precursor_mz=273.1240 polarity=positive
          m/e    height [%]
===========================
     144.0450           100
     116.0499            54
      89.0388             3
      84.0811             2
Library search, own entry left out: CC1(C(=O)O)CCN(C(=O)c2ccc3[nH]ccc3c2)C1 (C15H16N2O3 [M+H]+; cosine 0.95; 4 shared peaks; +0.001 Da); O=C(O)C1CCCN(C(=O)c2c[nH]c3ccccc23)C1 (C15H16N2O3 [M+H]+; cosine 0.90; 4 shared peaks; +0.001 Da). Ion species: [M+H]+. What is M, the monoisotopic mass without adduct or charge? 272.1161. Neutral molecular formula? C15H16N2O3. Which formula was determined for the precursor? C15H17N2O3+. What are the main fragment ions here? 144.0450 C9H6NO+, 116.0499 C8H6N+. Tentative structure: O=C(O)C1CCCN(C(=O)c2ccc3[nH]ccc3c2)C1. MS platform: Bruker timsTOF Pro 2. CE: 40 eV. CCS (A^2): 159.4.
